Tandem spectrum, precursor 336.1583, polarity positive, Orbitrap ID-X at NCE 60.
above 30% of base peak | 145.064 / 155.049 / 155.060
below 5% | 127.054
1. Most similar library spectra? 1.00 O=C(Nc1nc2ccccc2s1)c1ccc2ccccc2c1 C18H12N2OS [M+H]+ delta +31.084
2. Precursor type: [M+H]+
3. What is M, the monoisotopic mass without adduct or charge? 335.1521
4. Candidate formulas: C16H30ClNS2 (+0.6 ppm), C10H23F2N3O7 (+1.8 ppm), C21H21NO3 (-3.3 ppm); 21 CHNOPSFCl formulas within 5 ppm
5. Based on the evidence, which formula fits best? C21H21NO3
6. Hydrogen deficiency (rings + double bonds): 12
7. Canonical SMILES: COc1cccc(C(CNC(=O)c2cccc3ccccc23)OC)c1
